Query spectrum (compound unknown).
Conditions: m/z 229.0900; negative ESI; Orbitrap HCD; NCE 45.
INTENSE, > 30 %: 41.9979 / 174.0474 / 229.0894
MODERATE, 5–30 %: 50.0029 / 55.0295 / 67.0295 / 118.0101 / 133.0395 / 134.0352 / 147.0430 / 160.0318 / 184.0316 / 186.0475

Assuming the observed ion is [M-H]-, M is 229.0900 + 1.0073 = 230.0973 Da.
5 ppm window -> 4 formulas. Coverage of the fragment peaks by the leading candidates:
C11H18O3S -1.7 ppm, 0%
C12H11FN4 +2.2 ppm, 17%
C9H12F2N4O -2.8 ppm, 97%
Since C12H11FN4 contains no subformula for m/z 41.9979, and C9H12F2N4O yields CNO-, the latter is preferred.
Top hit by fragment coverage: C9H12F2N4O [-2.8 ppm, RDBE 5]
Observed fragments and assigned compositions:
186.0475 C7H6F2N3O-, loss of C2H5N
184.0316 C7H4F2N3O-, loss of C2H7N
147.0430 C7H5N3O-, loss of C2H6F2N
134.0352 C6H4N3O-, loss of C3H7F2N
133.0395 C7H5N2O-, loss of C2H6F2N2
67.0295 C3H3N2-, loss of C6H8F2N2O
41.9979 CNO-, loss of C8H11F2N3; cyanate
The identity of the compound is O=c1cc(C(F)F)[nH]c(N2CCNCC2)n1, formula C9H12F2N4O.
